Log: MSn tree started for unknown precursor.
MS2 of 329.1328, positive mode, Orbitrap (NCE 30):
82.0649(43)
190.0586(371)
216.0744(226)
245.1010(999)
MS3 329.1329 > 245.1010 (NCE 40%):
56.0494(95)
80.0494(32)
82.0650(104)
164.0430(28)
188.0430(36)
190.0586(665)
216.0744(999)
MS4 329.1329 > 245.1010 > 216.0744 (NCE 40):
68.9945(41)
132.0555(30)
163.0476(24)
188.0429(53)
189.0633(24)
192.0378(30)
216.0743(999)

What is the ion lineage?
C13H16F3N6O+ -(C3H4N2O)-> C10H12F3N4+ -(CH3N)-> C9H9F3N3+
{"adduct": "[M+H]+", "formula": "C13H15F3N6O", "smiles": "Cc1nnc(CN2CCN(c3ccc(C(F)(F)F)nn3)CC2)o1"}
